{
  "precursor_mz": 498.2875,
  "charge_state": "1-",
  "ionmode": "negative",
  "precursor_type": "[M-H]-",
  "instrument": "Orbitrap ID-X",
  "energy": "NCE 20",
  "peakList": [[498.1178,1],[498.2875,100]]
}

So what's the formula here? C26H45NO6S
Elemental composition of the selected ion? C26H44NO6S-
